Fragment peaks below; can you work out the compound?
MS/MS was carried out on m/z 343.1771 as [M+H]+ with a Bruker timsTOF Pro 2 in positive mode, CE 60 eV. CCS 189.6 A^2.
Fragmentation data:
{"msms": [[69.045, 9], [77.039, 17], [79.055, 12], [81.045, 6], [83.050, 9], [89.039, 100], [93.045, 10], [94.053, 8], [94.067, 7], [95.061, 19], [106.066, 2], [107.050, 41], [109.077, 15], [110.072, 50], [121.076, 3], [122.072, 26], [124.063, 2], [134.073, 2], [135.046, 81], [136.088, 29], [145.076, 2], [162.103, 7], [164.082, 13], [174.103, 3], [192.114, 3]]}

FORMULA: C18H22N4O3
GROUPS: amide, alcohol, aniline nitrogen, benzene ring, pyrimidine
SMILES: O1CCC(NC(=O)c2ccc(CO)cc2)C(Nc2ccnc(C)n2)C1
